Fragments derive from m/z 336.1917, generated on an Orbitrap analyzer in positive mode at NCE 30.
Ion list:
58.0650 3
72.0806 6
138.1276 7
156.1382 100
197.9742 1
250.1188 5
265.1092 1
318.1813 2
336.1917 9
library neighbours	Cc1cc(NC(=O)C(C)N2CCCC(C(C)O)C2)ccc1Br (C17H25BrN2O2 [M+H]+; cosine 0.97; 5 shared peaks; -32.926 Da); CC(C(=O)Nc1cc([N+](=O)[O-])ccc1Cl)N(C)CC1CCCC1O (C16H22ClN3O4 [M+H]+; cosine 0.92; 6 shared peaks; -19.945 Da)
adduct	[M+H]+
formula	C17H25N3O4
fragments	250.1188 C12H16N3O3+; 156.1382 C9H18NO+; 138.1276 C9H16N+; 72.0806 C4H10N+
groups	amide; alcohol; tertiary amine; nitro; benzene ring; piperidine
smiles	Cc1c(NC(=O)C(C)N2CCCC(C(C)O)C2)cccc1[N+](=O)[O-]
